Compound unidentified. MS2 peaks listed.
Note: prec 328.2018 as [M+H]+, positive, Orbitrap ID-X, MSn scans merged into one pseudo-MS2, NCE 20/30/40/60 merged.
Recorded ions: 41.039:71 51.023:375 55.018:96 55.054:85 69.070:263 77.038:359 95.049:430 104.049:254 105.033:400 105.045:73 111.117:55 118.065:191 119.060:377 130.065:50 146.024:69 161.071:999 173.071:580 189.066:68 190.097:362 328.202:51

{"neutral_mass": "327.1947", "precursor_ion": "C19H26N3O2+", "formula": "C19H25N3O2", "groups": "amide, benzene ring", "smiles": "CC1(C)CCC(C(=O)NCCc2nnc(-c3ccccc3)o2)CC1"}
